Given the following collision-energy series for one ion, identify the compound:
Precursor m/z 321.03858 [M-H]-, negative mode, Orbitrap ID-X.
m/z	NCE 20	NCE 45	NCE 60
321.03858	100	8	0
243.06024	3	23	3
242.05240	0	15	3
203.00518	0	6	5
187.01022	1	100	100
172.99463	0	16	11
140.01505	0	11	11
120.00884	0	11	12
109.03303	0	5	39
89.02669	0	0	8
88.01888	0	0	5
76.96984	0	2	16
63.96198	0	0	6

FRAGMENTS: 243.06024 C10H12FN2O2S-; 242.05240 C10H11FN2O2S-; 76.96984 CHO2S-
FORMULA: C11H15FN2O4S2
SMILES: CS(=O)(=O)Nc1ccc(S(=O)(=O)N2CCCC2)c(F)c1
